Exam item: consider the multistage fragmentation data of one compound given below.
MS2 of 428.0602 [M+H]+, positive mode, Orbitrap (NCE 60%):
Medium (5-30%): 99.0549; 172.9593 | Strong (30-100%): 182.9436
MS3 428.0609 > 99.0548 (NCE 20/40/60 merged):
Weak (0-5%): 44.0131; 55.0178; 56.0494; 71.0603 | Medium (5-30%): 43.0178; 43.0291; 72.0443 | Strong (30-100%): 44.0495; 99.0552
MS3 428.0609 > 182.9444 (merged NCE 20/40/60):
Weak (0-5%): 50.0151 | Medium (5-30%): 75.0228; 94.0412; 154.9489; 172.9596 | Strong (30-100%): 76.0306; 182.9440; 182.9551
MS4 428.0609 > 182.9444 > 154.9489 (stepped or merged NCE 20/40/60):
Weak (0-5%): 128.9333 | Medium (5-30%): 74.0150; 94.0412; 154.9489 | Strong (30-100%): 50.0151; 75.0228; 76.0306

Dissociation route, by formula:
C20H19BrN3O3+ -(C16H12BrNO2)-> C4H7N2O+
C20H19BrN3O3+ -(C13H15N3O2)-> C7H4BrO+ -(CO)-> C6H4Br+
Anyone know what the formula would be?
C20H18BrN3O3
Resolved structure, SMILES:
c1ccc(Br)cc1C(=O)NC(Cc1ccccc1)C(=O)Nc1cc(C)on1
